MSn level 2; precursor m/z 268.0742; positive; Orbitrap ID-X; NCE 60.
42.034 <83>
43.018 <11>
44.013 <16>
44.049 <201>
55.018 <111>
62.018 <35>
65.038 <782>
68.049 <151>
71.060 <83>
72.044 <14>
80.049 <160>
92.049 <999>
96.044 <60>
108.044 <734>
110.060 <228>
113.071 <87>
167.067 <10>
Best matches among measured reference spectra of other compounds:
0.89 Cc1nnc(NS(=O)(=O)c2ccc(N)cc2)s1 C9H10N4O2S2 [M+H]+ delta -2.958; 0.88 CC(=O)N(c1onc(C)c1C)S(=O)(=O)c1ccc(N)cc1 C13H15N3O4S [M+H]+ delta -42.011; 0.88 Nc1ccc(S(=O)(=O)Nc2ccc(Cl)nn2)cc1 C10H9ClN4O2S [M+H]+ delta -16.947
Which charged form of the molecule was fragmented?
[M+H]+
MolecularFormula:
C11H13N3O3S
What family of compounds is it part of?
Benzenesulfonamides
Structure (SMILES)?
S(=O)(=O)(Nc1onc(C)c1C)c1ccc(N)cc1
Identity:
sulfisoxazole
